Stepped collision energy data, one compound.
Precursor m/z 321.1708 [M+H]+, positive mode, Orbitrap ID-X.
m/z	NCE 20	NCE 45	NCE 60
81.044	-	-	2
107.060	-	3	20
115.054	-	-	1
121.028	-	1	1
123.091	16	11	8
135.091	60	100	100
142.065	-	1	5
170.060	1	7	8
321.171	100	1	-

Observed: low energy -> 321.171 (C19H21N4O+) base peak; high energy -> 135.091 (C8H11N2+) base peak.
Question: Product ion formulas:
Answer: 135.091 C8H11N2+, 123.091 C7H11N2+, 107.060 C6H7N2+
Question: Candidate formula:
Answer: C19H20N4O
Question: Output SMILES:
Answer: O=C(NCc1cnn2c1CCCC2)c1ccc(-n2cccc2)cc1
